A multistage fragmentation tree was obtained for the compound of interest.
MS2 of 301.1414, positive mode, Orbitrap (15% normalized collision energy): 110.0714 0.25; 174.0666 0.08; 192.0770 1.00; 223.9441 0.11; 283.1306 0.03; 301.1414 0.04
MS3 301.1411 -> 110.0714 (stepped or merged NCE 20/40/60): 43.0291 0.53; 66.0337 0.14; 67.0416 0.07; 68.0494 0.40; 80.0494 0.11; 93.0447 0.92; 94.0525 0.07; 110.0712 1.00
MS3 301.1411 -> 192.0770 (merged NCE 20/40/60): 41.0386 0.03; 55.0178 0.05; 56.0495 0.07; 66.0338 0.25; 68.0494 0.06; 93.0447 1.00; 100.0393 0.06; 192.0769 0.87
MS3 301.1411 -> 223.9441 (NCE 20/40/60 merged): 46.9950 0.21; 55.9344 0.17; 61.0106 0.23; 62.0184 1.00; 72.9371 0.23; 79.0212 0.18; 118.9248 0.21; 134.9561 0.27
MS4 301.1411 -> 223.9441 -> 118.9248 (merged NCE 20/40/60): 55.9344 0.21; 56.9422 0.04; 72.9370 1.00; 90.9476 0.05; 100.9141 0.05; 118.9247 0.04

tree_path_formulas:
C14H17N6O2+ -(C9H9N3O2)-> C5H8N3+
C14H17N6O2+ -(C5H7N3)-> C9H10N3O2+
Ionization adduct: [M+H]+. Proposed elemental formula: C14H16N6O2. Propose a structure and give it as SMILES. O=C(CCC(=O)NN=Cc1ccc[nH]1)NN=Cc1ccc[nH]1.
